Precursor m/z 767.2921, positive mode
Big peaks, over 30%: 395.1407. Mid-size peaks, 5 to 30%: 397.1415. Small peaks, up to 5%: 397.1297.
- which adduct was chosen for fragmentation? [2M+Na]+
- Calc. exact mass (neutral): 372.1508
- Which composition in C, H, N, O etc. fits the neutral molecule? C20H24N2O3S
- Instrument: Bruker timsTOF Pro 2
- Which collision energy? 40 eV
- Collision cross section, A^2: 282.1
